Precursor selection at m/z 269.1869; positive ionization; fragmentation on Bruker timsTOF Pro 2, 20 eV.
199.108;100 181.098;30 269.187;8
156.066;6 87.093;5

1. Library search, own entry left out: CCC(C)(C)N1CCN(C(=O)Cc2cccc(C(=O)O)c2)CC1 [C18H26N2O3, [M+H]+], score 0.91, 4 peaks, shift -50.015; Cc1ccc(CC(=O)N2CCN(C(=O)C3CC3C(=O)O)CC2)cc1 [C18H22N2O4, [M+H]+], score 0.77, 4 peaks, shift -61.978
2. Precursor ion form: [M+H]+
3. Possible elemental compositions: C11H25FN2O4 (-0.8 ppm), C14H24N2O3 (+3.5 ppm), C9H25ClN6O (+6.7 ppm), C8H25N6O2P (+7.3 ppm); 9 CHNOPSFCl formulas within 10 ppm
4. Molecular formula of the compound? C14H24N2O3
5. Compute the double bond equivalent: 4
6. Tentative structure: CCC(C)(C)N1CCN(C(=O)C2CC2C(=O)O)CC1
